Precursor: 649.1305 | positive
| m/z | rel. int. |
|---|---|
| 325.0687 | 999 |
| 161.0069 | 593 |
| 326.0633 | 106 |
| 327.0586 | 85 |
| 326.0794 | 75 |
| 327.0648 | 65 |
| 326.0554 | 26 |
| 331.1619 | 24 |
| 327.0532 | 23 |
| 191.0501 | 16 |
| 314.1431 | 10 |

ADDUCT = [2M+H]+
FORMULA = C14H16N2O3S2
NAME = [1-(1-benzothiophene-2-carbonyl)pyrrolidin-3-yl]methanesulfonamide
SMILES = C(=O)(c1cc2ccccc2s1)N1CCC(CS(N)(=O)=O)C1
INSTRUMENT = Bruker timsTOF Pro 2
COLLISION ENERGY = stepped 20/40/60 eV
CCS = 236.3
